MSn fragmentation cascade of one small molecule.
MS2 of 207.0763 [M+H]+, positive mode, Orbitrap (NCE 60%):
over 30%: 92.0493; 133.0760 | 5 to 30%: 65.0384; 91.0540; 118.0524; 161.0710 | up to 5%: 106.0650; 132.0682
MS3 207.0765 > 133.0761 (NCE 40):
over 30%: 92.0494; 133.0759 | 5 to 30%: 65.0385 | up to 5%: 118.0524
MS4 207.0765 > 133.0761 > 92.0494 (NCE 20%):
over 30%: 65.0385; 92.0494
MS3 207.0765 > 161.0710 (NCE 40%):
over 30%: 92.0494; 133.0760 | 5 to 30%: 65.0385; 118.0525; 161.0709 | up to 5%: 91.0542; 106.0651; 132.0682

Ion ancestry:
C10H11N2O3+ -(C2H2O3)-> C8H9N2+ -(C2H3N)-> C6H6N+
C10H11N2O3+ -(CH2O2)-> C9H9N2O+
FORMULA	C10H10N2O3
SMILES	Cn1c(=O)n(CC(=O)O)c2ccccc21
